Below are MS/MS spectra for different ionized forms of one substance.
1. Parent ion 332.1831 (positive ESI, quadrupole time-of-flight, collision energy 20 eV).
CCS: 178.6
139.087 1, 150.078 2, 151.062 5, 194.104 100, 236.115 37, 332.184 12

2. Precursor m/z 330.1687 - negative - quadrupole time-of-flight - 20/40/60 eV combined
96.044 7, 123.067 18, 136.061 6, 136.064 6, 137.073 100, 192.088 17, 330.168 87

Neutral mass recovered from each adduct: 331.1758 from 332.1831 as [M+H]+; 331.1760 from 330.1687 as [M-H]-.
Give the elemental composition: C15H21N7O2. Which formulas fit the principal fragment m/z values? from the [M-H]- precursor, 192.088 C8H10N5O-, 137.073 C7H9N2O-, 136.064 C5H6N5-, 123.067 C5H7N4-, 96.044 C5H6NO-. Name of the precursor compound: 3-(3,5-dimethyl-1H-pyrazol-4-yl)-4-{4H,5H,6H,7H-[1,2,4]triazolo[1,5-a]pyrimidine-2-carbonyl}morpholine. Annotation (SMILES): Cc1n[nH]c(C)c1C1COCCN1C(=O)c1nc2n(n1)CCCN2.
